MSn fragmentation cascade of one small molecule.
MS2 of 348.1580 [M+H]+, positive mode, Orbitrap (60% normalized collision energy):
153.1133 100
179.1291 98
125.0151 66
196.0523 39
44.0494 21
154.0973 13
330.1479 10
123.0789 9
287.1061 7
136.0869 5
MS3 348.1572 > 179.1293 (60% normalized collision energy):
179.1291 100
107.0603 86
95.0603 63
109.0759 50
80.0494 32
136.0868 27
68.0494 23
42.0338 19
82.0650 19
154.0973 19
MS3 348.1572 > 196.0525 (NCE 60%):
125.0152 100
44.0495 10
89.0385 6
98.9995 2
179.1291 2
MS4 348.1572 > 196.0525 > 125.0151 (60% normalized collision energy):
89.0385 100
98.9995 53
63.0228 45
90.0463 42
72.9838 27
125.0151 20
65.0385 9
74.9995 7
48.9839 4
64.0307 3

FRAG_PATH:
C17H23ClN5O+ -(C8H8ClNO)-> C9H15N4+
C17H23ClN5O+ -(C7H12N4)-> C10H11ClNO+ -(C3H5NO)-> C7H6Cl+
1. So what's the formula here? C17H22ClN5O
2. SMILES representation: Cc1cc(N(C)C)nc(NCCNC(=O)Cc2ccc(Cl)cc2)n1
